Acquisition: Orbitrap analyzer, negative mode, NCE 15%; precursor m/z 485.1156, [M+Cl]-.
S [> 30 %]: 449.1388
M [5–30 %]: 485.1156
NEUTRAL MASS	450.1459
CANDIDATE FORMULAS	C17H28ClF4N2O3P (0.0 ppm), C24H23ClN4O3 (+0.7 ppm), C17H29Cl2N6O2P (-1.0 ppm); 136 CHNOPSFCl formulas within 5 ppm
FORMULA	C24H23ClN4O3
NEUTRAL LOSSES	ClH (hydrogen chloride) to 449.1388
GROUPS	amide, methoxy, nitrile, benzene ring, pyridine, piperidine, aryl chloride
SMILES	COc1cc2ncc(C#N)c(N3CCC(C(=O)Nc4cccc(Cl)c4)CC3)c2cc1OC
NAME	N-(3-CHLOROPHENYL)-1-(3-CYANO-6,7-DIMETHOXYQUINOLIN-4-YL)PIPERIDINE-4-CARBOXAMIDE
